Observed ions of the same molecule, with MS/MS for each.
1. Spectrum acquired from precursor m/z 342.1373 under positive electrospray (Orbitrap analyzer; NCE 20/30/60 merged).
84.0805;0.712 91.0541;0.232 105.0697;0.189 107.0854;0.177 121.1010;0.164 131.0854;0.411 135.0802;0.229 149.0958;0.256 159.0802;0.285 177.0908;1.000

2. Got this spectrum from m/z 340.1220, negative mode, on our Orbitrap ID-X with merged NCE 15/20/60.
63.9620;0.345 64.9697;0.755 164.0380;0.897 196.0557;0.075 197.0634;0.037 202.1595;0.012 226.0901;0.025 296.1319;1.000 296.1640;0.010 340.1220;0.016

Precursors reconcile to 341.1300 from 342.1373 as [M+H]+, 341.1293 from 340.1220 as [M-H]-.
formula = C16H23NO5S
fragments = from the [M-H]- precursor, 296.1319 C15H22NO3S-, 196.0557 C10H12O2S-, 164.0380 C5H10NO3S-, 64.9697 HO2S-, 63.9620 O2S-
smiles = Cc1cc(C)c(S(=O)(=O)N(C)C2CCOC2)c(C)c1CC(=O)O
